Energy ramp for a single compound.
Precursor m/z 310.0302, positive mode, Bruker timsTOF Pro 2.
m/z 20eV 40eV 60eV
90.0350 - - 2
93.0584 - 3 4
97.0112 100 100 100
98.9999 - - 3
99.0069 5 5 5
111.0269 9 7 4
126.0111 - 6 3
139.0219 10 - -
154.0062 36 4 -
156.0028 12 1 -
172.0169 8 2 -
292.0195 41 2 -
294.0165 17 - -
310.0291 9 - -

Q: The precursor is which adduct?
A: [M+H]+
Q: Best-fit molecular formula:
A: C14H12ClNO3S
Q: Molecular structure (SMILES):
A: O=C(CCc1cccs1)Nc1ccc(Cl)c(C(=O)O)c1
